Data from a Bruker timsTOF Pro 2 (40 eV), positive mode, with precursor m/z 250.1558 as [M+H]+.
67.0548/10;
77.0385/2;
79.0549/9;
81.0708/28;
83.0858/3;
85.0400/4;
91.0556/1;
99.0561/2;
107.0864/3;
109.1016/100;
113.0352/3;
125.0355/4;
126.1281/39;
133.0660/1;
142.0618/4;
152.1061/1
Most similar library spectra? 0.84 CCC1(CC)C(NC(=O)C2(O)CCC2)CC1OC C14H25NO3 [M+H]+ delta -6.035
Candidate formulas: C10H20FN3O3 (-1.4 ppm), C13H19N3O2 (+3.2 ppm), C11H24NO3P (-3.4 ppm), C12H24ClNO2 (-4.1 ppm), C8H20ClN7 (+6.6 ppm)
Formula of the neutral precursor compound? C13H19N3O2
Q: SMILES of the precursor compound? Cc1nocc1NC(=O)NC1CC12CCCCC2
What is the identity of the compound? 1-(3-methyl-1,2-oxazol-4-yl)-3-{spiro[2.5]octan-1-yl}urea
